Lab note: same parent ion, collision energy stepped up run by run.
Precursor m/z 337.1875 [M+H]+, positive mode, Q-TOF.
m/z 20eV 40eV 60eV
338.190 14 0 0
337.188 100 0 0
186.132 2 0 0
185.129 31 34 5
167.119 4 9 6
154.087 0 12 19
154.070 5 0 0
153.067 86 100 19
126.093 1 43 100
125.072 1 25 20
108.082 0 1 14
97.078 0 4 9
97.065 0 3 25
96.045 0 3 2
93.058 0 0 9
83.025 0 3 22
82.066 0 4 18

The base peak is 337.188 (C16H25N4O4+) when the collision energy is low and 126.093 (C7H12NO+) when it is high.
FRAGMENTS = 185.129 C9H17N2O2+, 154.087 C8H12NO2+, 153.067 C7H9N2O2+, 126.093 C7H12NO+, 125.072 C6H9N2O+, 108.082 C7H10N+, 97.065 C6H9O+, 83.025 C3H3N2O+
FORMULA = C16H24N4O4
SMILES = CNC(=O)C12CCOCC1CN(C(=O)CCCc1nc(C)no1)C2
